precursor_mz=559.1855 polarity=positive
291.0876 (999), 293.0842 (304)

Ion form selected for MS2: [2M+Na]+
Which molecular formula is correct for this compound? C13H17ClN2O2
What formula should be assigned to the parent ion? C26H34Cl2N4NaO4+
Which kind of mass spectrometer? Bruker timsTOF Pro 2
Which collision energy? 20 eV
Collision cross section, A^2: 228.5
